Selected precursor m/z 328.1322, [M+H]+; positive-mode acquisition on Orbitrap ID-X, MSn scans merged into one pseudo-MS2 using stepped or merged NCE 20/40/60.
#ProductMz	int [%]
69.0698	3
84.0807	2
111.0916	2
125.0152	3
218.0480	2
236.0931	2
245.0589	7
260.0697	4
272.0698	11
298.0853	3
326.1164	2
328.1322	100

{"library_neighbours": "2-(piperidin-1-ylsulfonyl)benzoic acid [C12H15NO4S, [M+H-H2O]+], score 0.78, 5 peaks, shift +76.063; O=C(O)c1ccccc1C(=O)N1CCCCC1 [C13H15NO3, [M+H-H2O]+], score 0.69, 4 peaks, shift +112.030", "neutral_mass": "327.1251", "formula": "C17H18ClN5", "smiles": "Cc1cc(Cl)ccc1-n1ncc2c(N3CCCCC3)ncnc21"}
